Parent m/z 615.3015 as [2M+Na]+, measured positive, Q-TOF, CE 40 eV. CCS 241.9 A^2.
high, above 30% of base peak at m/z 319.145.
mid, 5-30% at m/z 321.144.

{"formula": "C15H24N2O2S", "fragments": "319.145 C15H24N2NaO2S+"}
